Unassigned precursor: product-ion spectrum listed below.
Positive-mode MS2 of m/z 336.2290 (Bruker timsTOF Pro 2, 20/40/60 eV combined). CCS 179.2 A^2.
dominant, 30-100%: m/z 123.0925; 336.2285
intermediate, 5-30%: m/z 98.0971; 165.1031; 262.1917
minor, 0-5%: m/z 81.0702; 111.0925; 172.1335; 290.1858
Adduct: [M+H]+
Formula: C18H29N3O3
Smiles: C1CCCC(NC(=O)CCc2c(C)nn(C)c2C)(C(=O)OCC)C1
